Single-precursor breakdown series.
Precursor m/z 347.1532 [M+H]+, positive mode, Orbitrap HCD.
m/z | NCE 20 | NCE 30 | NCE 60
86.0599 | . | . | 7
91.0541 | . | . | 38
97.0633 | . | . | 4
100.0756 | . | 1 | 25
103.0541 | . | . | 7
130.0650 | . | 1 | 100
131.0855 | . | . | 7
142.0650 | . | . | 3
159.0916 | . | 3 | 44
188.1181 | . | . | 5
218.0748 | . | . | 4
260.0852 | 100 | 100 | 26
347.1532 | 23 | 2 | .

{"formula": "C17H22N4O2S", "name": "4-methyl-5-(2-phenylethyl)-4H-1,2,4-triazol-3-yl2-(4-morpholinyl)-2-oxoethylsulfide", "smiles": "Cn1c(CCc2ccccc2)nnc1SCC(=O)N1CCOCC1"}
